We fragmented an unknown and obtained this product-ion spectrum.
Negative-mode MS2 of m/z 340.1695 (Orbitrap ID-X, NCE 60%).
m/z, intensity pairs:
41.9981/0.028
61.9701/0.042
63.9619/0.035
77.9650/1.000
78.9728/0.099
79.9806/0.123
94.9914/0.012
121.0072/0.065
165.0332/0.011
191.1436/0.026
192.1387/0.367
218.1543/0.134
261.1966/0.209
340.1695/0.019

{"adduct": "[M-H]-", "formula": "C16H27N3O3S", "groups": "amide, sulfonamide, piperazine", "smiles": "CC12CC3CC(C1)CC(C(=O)N1CCN(S(N)(=O)=O)CC1)(C3)C2", "name": "4-(3-methyladamantane-1-carbonyl)piperazine-1-sulfonamide"}
